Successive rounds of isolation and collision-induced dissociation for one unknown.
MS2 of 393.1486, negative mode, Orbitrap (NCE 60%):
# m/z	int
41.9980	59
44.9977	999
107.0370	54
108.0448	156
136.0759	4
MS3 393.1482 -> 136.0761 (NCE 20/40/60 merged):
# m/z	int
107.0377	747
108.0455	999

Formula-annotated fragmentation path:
C19H25N2O5S- -(C11H15NO4S)-> C8H10NO-
Q: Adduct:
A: [M+HCOO]-
Q: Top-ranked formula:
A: C18H24N2O3S
Q: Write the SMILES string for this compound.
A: CCOc1ccccc1NC(=O)NCCC(CCO)c1cccs1
